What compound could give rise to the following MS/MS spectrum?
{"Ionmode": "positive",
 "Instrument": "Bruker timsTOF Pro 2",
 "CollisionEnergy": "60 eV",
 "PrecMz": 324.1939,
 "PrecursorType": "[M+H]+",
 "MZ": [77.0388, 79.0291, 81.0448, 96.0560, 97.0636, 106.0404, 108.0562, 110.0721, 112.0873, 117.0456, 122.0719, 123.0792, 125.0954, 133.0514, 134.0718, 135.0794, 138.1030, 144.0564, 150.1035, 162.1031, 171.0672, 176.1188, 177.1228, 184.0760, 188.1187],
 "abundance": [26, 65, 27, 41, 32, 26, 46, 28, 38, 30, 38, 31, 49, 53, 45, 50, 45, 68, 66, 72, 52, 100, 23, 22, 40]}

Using [M+H]+, the arithmetic 324.1939 - 1.0073 gives 323.1866 Da for M.
Filtering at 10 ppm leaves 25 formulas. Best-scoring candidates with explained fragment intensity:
C14H22FN7O -1.1 ppm, 91%
C17H21N7 +2.4 ppm, 98%
C14H25N7S -8.0 ppm, 91%
C17H21N7 (+2.4 ppm, RDBE 11) gives the best fit to the product ions.
The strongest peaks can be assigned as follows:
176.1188 C10H14N3+, loss of C7H8N4
162.1031 C9H12N3+, loss of C8H10N4
150.1035 C8H12N3+, loss of C9H10N4
144.0564 C8H6N3+, loss of C9H16N4
79.0291 C4H3N2+, loss of C13H19N5
Identified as CC(C)c1n[nH]c(C2CN(c3nccnc3C#N)CC2C2CC2)n1 (molecular formula C17H21N7).
